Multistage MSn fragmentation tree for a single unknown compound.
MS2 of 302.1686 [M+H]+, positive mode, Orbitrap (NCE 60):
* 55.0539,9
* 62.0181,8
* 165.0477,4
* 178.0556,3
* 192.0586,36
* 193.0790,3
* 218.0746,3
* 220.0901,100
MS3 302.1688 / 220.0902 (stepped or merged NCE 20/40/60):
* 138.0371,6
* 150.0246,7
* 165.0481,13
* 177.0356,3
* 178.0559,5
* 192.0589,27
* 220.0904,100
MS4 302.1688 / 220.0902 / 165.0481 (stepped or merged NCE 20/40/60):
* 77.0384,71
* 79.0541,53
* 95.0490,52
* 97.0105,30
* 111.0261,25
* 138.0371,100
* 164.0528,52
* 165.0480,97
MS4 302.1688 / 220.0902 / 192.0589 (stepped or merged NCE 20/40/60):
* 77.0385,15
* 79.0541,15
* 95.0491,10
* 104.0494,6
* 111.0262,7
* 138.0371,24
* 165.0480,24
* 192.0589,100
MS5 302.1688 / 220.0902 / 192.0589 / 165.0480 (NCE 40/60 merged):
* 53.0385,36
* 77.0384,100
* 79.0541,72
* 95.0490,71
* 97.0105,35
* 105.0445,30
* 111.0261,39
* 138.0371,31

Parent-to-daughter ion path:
C17H24N3S+, minus C6H10 gives C11H14N3S+, minus C3H5N gives C8H9N2S+
C17H24N3S+, minus C6H10 gives C11H14N3S+, minus C2H4 gives C9H10N3S+, minus CHN gives C8H9N2S+
{"formula": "C17H23N3S", "name": "GNF-Pf-4654", "smiles": "CN(c1ncnc2sc3c(c12)CCCC3)C1CCCCC1"}
